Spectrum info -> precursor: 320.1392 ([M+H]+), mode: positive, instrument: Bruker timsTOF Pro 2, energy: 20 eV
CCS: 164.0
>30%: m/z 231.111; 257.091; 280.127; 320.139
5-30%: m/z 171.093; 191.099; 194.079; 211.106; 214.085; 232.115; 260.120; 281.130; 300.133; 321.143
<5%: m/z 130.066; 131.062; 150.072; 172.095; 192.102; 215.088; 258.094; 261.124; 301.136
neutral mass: 319.1308
formula: C14H17F4N3O
fragments: 300.133 C14H17F3N3O+, 280.127 C14H16F2N3O+, 260.120 C14H15FN3O+, 257.091 C12H12F3N2O+
neutral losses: FH (hydrogen fluoride) to 300.133
groups: aniline nitrogen; urea; benzene ring; pyrrolidine; trifluoromethyl
smiles: C(=O)(NCCF)NC1CCN(c2ccccc2C(F)(F)F)C1
